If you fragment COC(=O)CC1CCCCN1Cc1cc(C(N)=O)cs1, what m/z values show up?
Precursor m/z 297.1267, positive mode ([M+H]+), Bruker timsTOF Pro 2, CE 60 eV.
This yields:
**intense (>30%)** 113.0060 [C5H5OS+]
**moderate (5-30%)** 85.0109 [C4H5S+], 94.9952 [C5H3S+], 97.0109 [C5H5S+], 112.0222 [C5H6NS+], 140.0170 [C6H6NOS+]
**faint (<5%)** 68.9793, 78.0340, 122.9903 [C6H3OS+]
CCS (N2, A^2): 168.1
